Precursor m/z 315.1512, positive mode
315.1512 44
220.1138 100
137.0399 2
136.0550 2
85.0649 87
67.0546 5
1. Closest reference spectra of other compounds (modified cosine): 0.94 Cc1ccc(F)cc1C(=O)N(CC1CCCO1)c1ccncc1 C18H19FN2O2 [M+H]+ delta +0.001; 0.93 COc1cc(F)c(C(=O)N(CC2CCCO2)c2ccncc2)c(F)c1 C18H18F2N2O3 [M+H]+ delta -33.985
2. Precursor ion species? [M+H]+
3. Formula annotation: C18H19FN2O2
4. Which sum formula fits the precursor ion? C18H20FN2O2+
5. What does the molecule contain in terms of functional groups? amide; benzene ring; pyridine; aryl fluoride
6. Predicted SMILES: Cc1cc(C(=O)N(CC2CCCO2)c2ccncc2)ccc1F
7. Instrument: Bruker timsTOF Pro 2
8. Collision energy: 20 eV
9. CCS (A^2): 176.5
